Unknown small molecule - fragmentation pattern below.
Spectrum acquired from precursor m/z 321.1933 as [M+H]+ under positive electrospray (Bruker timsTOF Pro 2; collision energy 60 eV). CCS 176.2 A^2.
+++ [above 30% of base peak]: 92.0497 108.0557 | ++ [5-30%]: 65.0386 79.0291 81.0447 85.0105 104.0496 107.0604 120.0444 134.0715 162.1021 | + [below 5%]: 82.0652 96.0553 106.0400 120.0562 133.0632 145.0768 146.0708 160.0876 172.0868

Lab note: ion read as [M+H]+, so M = 321.1933 - 1.0073 = 320.1860 Da.
A 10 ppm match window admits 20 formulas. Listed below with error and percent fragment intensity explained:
C16H24N4O3 +3.7 ppm, 98%
C14H21FN8 -4.1 ppm, 98%
C9H21FN10O2 +8.5 ppm, 79%
C21H24N2O -8.9 ppm, 98%
Fragment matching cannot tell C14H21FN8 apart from C16H24N4O3; the correct formula is C16H24N4O3 (+3.7 ppm, RDBE 7).
Proposed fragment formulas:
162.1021 C9H12N3+, loss of C7H13NO3
134.0715 C7H8N3+, loss of C9H17NO3
120.0444 C7H6NO+, loss of C9H19N3O2
108.0557 C5H6N3+, loss of C11H19NO3
107.0604 C6H7N2+, loss of C10H18N2O3
92.0497 C6H6N+, loss of C10H19N3O3
81.0447 C4H5N2+, loss of C12H20N2O3
79.0291 C4H3N2+, loss of C12H22N2O3
65.0386 C5H5+, loss of C11H20N4O3
Likely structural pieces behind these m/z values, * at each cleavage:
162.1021 *C1CCN(c2cnccn2)CC1
81.0447 *c1cnccn1
79.0291 *c1cnccn1
It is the C16H24N4O3 compound drawn as CC(C)CC(NC(=O)C1CCN(c2cnccn2)CC1)C(=O)O.
